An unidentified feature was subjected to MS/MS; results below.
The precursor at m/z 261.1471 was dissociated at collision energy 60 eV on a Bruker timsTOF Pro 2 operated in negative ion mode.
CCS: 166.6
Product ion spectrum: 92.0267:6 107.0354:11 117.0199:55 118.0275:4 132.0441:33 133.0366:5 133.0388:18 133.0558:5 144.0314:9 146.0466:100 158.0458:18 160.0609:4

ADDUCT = [M-H]-
FORMULA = C12H18N6O
SMILES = c1nc(N2CCC(NCCO)CC2)c2[nH]cnc2n1
